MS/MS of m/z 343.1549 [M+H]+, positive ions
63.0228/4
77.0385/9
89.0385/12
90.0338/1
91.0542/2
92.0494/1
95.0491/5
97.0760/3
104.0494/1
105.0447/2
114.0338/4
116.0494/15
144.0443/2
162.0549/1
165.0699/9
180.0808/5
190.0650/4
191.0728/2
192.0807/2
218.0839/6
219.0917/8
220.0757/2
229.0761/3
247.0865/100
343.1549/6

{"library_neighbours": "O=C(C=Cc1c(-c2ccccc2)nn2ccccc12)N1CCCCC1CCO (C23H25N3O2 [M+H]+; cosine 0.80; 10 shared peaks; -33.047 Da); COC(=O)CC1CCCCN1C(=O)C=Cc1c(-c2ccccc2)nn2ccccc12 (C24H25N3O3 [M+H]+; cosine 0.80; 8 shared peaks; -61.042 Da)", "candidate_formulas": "C21H18N4O (-1.3 ppm), C11H24FN4O5P (+2.3 ppm), C20H22O5 (+2.6 ppm); 28 CHNOPSFCl formulas within 5 ppm", "formula": "C21H18N4O", "fragments": "247.0865 C16H11N2O+; 219.0917 C15H11N2+; 218.0839 C15H10N2+; 97.0760 C5H9N2+; 77.0385 C6H5+", "diagnostic_ions": "77.0385 = phenyl", "smiles": "Cc1cc(C)n(C(=O)c2cnn(-c3ccccc3)c2-c2ccccc2)n1", "instrument": "Orbitrap ID-X, MSn scans merged into one pseudo-MS2", "collision_energy": "NCE 20/30/40/60 merged"}
